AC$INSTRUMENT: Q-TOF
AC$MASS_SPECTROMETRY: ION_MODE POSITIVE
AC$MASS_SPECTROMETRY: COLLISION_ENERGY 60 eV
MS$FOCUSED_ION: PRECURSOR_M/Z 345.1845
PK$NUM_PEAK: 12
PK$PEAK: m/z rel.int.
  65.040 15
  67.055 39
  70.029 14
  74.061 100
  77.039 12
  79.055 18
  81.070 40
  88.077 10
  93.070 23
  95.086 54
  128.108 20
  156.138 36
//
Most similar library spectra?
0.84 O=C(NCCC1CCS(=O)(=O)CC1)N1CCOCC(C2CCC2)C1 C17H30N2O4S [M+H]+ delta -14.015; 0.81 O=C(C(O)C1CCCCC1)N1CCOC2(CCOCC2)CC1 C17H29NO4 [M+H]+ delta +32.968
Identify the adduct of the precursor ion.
[M+H]+
Exact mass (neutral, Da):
344.1770
State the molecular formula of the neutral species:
C16H28N2O4S
Molecular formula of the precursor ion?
C16H29N2O4S+
Which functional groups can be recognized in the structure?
sulfone, urea
Which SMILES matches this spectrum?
O=C(NCC1CCS(=O)(=O)CC1)N1CCOCC(C2CCC2)C1
